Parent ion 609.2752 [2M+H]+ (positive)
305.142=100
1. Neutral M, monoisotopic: 304.1336
2. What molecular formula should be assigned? C15H17FN4O2
3. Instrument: Bruker timsTOF Pro 2
4. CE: 20 eV
5. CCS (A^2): 244.3
